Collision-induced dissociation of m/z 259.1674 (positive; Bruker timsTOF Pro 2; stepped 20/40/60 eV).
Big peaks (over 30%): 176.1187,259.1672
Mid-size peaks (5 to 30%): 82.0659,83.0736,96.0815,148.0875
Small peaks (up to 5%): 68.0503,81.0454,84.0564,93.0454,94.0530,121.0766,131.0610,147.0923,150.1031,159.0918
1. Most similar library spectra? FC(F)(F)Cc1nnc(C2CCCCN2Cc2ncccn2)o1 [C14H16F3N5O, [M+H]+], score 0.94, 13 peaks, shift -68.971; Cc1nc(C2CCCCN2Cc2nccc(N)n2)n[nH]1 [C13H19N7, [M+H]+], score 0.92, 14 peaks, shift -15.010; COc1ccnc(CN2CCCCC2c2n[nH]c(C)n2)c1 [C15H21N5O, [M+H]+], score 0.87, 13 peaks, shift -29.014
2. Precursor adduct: [M+H]+
3. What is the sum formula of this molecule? C13H18N6
4. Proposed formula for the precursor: C13H19N6+
5. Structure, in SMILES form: Cc1nc(C2CCCCN2Cc2ncccn2)n[nH]1
